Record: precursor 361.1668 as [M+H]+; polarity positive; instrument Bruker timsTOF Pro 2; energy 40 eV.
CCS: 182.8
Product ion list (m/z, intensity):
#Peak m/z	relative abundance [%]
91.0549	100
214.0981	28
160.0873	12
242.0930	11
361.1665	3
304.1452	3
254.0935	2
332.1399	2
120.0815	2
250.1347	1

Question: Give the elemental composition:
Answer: C21H20N4O2
Question: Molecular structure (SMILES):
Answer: O=C(Nc1cccc(-c2ncc[nH]2)c1)C1CC(=O)N(Cc2ccccc2)C1
